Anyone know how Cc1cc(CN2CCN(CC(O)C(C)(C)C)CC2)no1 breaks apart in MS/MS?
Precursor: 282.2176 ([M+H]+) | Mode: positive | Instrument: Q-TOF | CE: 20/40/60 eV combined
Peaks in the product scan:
282.218/100 = C15H28N3O2+
264.207/4 = C15H26N3O+
208.145/2 = C11H18N3O+
199.181/17 = C11H23N2O+
194.129/7 = C10H16N3O+
168.163/3 = C10H20N2+
143.118/7 = C7H15N2O+
125.108/3 = C7H13N2+
124.100/3 = C7H12N2+
113.107/3 = C6H13N2+
112.100/6 = C6H12N2+
111.092/5 = C6H11N2+
100.076/3 = C5H10NO+
98.084/27 = C5H10N2+
97.076/11 = C5H9N2+
86.060/3 = C4H8NO+
83.061/5 = C4H7N2+
82.065/3 = C5H8N+
70.066/5 = C4H8N+
Collision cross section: 172.5
